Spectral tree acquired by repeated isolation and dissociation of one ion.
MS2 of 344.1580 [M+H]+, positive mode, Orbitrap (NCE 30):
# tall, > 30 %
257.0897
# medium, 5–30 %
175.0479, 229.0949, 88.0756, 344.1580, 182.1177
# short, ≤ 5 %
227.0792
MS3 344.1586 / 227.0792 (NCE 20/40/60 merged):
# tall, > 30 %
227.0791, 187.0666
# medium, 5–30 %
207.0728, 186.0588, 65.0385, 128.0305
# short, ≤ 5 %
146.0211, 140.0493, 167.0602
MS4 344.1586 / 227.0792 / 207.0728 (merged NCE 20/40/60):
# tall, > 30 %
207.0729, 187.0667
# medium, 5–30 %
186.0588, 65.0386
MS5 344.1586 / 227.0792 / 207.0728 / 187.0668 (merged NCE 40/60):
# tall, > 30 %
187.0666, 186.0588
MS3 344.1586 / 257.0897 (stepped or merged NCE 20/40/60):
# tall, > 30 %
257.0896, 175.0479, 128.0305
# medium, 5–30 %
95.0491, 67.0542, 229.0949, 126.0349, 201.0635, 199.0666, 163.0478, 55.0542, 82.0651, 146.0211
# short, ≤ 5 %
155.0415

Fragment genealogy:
C16H21F3N3O2+, minus C5H11NO2 gives C11H10F3N2+, minus FH gives C11H9F2N2+, minus FH gives C11H8FN2+
C16H21F3N3O2+, minus C4H9NO gives C12H12F3N2O+
1. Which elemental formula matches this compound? C16H20F3N3O2
2. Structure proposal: O=C(C1CCN(c2ncccc2C(F)(F)F)CC1)N1CCOCC1
